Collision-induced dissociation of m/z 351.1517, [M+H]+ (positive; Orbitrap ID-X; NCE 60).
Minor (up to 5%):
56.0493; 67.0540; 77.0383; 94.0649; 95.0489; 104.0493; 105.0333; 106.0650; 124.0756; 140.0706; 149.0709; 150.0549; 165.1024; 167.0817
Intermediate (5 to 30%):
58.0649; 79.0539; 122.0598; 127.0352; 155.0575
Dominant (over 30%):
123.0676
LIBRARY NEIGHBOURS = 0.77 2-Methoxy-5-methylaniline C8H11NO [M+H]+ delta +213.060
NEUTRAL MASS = 350.1442
FORMULA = C18H20F2N2O3
PRECURSOR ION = C18H21F2N2O3+
SMILES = CCc1cc(C(=O)NC(CC)C(O)c2c(F)cccc2F)cc(=O)[nH]1
